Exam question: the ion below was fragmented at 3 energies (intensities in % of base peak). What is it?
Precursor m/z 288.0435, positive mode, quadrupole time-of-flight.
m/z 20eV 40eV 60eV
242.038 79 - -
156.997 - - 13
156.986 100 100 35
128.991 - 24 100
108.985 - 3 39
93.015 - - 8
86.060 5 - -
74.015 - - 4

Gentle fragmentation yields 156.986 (C7H3ClFO+) as the main ion, while stronger fragmentation makes 128.991 (C6H3ClF+) the main ion.
{"adduct": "[M+H]+", "fragments": "242.038 C11H10ClFNO2+; 156.986 C7H3ClFO+; 128.991 C6H3ClF+", "formula": "C12H11ClFNO4", "smiles": "C(=O)(c1cc(Cl)ccc1F)N1CCOCC1C(=O)O", "name": "4-(5-chloro-2-fluorobenzoyl)morpholine-3-carboxylic acid"}
